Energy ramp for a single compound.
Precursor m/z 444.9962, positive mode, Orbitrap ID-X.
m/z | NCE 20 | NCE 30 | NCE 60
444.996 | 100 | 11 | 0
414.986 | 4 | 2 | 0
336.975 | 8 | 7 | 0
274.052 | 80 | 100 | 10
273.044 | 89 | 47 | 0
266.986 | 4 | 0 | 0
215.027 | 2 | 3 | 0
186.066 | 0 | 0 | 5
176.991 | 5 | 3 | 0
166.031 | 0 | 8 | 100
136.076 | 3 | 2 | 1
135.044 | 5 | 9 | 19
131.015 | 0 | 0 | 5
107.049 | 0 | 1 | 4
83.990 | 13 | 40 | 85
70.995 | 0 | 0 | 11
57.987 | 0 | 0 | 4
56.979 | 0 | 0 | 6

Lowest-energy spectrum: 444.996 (C18H14BrN4O3S+) on top. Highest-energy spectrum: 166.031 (C6H6N4S+) on top.
{"adduct": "[M+H]+", "fragments": "273.044 C12H9N4O2S+, 166.031 C6H6N4S+, 135.044 C8H7O2+", "formula": "C18H13BrN4O3S", "smiles": "Brc1ccc(OCc2nnc3sc(C4COc5ccccc5O4)nn23)cc1", "name": "4-bromophenyl [6-(2,3-dihydro-1,4-benzodioxin-2-yl)[1,2,4]triazolo[3,4-b][1,3,4]thiadiazol-3-yl]methyl ether"}
